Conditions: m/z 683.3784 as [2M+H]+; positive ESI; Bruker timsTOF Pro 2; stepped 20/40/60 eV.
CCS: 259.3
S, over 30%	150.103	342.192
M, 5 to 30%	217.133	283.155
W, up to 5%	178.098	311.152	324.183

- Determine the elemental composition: C18H23N5O2
- Report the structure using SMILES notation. CNC(=O)Cc1ccc(NC2CCCN(c3cnn(C)c3)C2=O)cc1
